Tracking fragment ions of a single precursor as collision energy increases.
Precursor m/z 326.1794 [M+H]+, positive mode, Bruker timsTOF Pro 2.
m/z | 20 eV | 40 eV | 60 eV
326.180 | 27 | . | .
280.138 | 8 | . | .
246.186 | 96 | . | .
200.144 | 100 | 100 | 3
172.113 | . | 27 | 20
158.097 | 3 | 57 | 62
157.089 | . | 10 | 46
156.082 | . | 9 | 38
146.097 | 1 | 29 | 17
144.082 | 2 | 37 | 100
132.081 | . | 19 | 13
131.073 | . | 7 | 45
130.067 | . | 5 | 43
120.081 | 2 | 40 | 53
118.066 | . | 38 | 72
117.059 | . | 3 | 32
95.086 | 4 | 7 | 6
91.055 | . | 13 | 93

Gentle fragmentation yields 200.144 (C14H18N+) as the main ion, while stronger fragmentation makes 144.082 (C10H10N+) the main ion.
- Note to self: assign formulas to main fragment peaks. 246.186 C16H24NO+; 200.144 C14H18N+; 172.113 C12H14N+; 158.097 C11H12N+; 157.089 C11H11N+; 146.097 C10H12N+; 144.082 C10H10N+; 132.081 C9H10N+
- Which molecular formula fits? C17H27NO3S
- Structural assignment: CCOC1CCC(CNc2ccccc2CS(C)(=O)=O)CC1
- What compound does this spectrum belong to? N-[(4-ethoxycyclohexyl)methyl]-2-(methanesulfonylmethyl)aniline
